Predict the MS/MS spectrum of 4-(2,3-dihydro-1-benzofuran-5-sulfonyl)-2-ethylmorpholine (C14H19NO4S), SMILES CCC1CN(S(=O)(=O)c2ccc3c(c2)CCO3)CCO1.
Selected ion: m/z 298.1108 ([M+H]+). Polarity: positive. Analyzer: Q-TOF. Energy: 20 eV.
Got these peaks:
298.111 33 C14H20NO4S+
256.065 11 C11H14NO4S+
244.065 7 C10H14NO4S+
185.008 6
183.012 100 C8H7O3S+
167.017 4 C8H7O2S+
135.045 10
119.050 11 C8H7O+
114.092 8 C6H12NO+
98.097 12 C6H12N+
Ion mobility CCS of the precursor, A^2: 164.7
